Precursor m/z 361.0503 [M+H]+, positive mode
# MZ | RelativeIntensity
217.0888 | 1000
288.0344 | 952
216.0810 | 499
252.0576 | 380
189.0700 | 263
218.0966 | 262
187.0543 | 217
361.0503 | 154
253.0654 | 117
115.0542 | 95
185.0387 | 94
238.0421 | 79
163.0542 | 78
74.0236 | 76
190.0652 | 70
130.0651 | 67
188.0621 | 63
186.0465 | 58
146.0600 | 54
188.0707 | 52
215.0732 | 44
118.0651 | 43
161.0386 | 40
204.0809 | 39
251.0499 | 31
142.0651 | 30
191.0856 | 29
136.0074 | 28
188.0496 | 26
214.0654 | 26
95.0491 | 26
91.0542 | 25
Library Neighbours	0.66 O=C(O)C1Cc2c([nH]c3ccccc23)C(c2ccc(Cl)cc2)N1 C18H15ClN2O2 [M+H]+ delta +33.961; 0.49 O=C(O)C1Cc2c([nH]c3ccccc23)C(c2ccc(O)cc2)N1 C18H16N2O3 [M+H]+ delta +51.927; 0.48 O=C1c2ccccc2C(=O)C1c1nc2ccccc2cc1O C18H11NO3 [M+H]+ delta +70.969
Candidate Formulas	C18H14Cl2N2O2 (-0.6 ppm), C17H5F5N4 (-1.1 ppm), C14H6F2N6O4 (+3.2 ppm), C12H3F3N10O (-3.7 ppm), C16H13ClN4O2S (-4.9 ppm); 77 CHNOPSFCl formulas within 5 ppm
Formula	C18H14Cl2N2O2
Fragments	288.0344 C16H12Cl2N+, 252.0576 C16H11ClN+, 218.0966 C16H12N+, 217.0888 C16H11N+, 216.0810 C16H10N+
Diagnostic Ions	130.0651 = indolylmethyl (quinolinium)
Smiles	O=C(O)C1Cc2c([nH]c3ccccc23)C(c2ccc(Cl)cc2Cl)N1
Name	GNF-Pf-4188
Instrument	Orbitrap ID-X, MSn scans merged into one pseudo-MS2
Collision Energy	NCE 15/20/40/60 merged
